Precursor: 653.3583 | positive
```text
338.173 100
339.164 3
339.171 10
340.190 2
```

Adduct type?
[2M+Na]+
Formula:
C19H25NO3
Which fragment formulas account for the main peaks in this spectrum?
338.173 C19H25NNaO3+
Instrument:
Bruker timsTOF Pro 2
Collision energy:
60 eV
CCS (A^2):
254.4
